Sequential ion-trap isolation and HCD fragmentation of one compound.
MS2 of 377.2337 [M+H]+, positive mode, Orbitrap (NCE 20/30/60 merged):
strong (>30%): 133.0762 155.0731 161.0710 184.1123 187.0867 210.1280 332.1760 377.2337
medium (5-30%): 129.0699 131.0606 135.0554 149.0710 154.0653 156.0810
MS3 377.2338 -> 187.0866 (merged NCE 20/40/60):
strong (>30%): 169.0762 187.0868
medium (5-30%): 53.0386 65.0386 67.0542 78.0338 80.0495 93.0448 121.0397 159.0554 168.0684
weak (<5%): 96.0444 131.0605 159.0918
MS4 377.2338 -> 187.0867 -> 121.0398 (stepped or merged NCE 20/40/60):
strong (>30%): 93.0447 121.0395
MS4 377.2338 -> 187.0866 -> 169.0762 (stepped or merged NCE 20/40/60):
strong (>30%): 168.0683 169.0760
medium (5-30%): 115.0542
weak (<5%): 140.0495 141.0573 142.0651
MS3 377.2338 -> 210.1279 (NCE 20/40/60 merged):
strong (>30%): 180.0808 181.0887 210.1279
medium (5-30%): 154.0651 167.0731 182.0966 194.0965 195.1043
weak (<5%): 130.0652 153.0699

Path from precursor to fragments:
C23H29N4O+ -(C12H18N2)-> C11H11N2O+ -(C5H6)-> C6H5N2O+
C23H29N4O+ -(C12H18N2)-> C11H11N2O+ -(H2O)-> C11H9N2+
C23H29N4O+ -(C8H13N3O)-> C15H16N+
Q: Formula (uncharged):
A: C23H28N4O
Q: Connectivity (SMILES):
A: CCc1cccc2c(C3CCN(c4ncccc4C(=O)N(C)C)CC3)c[nH]c12
